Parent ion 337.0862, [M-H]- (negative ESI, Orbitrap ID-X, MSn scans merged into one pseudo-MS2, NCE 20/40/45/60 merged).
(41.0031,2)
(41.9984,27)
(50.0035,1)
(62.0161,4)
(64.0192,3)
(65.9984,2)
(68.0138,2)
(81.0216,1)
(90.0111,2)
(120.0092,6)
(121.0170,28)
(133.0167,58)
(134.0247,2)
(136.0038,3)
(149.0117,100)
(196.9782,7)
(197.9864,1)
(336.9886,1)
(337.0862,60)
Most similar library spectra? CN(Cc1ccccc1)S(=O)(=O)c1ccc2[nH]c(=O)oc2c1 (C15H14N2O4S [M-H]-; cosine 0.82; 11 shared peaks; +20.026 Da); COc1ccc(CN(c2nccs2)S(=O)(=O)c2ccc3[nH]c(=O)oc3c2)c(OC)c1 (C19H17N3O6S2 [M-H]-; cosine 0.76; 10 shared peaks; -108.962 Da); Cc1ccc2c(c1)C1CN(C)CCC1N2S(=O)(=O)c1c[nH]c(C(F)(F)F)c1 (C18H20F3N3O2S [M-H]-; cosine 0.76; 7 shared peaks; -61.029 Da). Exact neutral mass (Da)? 338.0936. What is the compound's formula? C15H18N2O5S. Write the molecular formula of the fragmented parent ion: C15H17N2O5S-. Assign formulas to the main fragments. 196.9782 C7H3NO4S-; 133.0167 C7H3NO2-; 41.9984 CNO-. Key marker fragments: 41.9984 = cyanate. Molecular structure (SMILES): O=c1[nH]c2ccc(S(=O)(=O)N3CCOC4(CCCC4)C3)cc2o1.
